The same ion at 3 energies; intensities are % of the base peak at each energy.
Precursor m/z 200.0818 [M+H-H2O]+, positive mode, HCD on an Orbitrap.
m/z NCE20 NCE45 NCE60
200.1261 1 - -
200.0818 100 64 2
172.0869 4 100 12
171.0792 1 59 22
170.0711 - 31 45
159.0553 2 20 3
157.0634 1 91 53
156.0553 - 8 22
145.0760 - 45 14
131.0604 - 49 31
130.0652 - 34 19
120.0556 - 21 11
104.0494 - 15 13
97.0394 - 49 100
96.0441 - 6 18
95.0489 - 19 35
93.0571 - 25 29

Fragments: 172.0869 C10H10N3+, 171.0792 C10H9N3+, 170.0711 C10H8N3+, 157.0634 C9H7N3+, 156.0553 C9H6N3+, 104.0494 C7H6N+, 96.0441 C5H6NO+, 93.0571 C6H7N+
Formula: C11H11N3O2
Smiles: Cc1cc(C(=O)O)c(C)n1-c1ncccn1
